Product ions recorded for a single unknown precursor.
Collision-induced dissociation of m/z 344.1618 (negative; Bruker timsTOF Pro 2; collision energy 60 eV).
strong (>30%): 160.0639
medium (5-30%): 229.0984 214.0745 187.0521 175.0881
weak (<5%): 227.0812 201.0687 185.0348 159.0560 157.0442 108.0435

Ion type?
[M-H]-
Parent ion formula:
C18H22N3O4-
What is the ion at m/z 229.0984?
C13H13N2O2-
Which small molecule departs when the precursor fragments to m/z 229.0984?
C5H9NO2
What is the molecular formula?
C18H23N3O4
What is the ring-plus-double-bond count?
9
Functional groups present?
amide, lactam, methoxy, benzene ring
Inferred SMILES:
COCCN1CC(C(=O)Nc2ccc3c(c2)CCC(=O)N3C)CC1=O
